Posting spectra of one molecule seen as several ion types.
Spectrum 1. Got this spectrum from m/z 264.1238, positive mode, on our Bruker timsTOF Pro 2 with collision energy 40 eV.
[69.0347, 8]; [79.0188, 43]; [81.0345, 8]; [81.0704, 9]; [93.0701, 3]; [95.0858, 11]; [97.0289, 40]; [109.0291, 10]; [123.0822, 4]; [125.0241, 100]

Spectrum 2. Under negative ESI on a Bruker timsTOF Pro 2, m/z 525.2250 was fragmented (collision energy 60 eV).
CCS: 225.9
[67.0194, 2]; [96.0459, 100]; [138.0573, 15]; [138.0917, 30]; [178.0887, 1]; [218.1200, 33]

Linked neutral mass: 263.1165 from 264.1238 as [M+H]+; 263.1161 from 525.2250 as [2M-H]-
formula	C14H17NO4
fragments	from the [2M-H]- precursor, 218.1200 C13H16NO2-, 138.0917 C8H12NO-, 138.0573 C7H8NO2-, 96.0459 C5H6NO-
smiles	O=C(CC1=CCCCC1)NCc1ccc(C(=O)O)o1
name	5-{[2-(cyclohex-1-en-1-yl)acetamido]methyl}furan-2-carboxylic acid
